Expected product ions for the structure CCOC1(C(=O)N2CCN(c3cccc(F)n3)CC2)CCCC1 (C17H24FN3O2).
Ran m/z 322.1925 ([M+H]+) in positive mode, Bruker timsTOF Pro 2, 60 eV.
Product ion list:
peaks <- data.frame(mz_values = c(139.068, 85.065, 95.050, 96.025, 165.083, 166.079, 137.052, 67.055),
  intensity_values = c(999, 951, 740, 701, 243, 227, 144, 136),
  ion = c("C7H8FN2+", "C5H9O+", NA, "C5H3FN+", "C9H10FN2+", "C8H9FN3+", "C7H6FN2+", "C5H7+"))
Collision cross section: 175.6
